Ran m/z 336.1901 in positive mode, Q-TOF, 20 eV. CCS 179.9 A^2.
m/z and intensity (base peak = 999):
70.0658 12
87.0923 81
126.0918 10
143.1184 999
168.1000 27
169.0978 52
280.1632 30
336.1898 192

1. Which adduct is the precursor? [M+H]+
2. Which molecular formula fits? C15H24F3N3O2
3. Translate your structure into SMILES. N1(C(=O)CC)CCC(NC(=O)NC2CCCC(C(F)(F)F)C2)C1
